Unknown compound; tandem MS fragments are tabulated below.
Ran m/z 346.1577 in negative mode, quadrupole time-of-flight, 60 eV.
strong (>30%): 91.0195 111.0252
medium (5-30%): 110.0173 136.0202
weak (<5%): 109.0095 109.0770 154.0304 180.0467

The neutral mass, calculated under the [M-H]- assumption, is 346.1577 + 1.0073 = 347.1650 Da.
Elemental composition C18H22FN3O3 (+1.3 ppm, RDBE 9), picked from 51 formulas within 10 ppm.
How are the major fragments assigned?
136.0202 C7H3FNO-, loss of C11H18N2O2
111.0252 C6H4FO-, loss of C12H17N3O2
109.0095 C6H2FO-, loss of C12H19N3O2
Observed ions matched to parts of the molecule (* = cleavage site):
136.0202 *NC(=O)c1ccc(F)cc1*
111.0252 *c1ccc(F)cc1O
109.0095 *c1ccc(F)cc1O
With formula C18H22FN3O3, the structure that explains the spectrum is Cc1nn(C)c(C)c1C1OCCC1CNC(=O)c1ccc(F)cc1O.
Configuration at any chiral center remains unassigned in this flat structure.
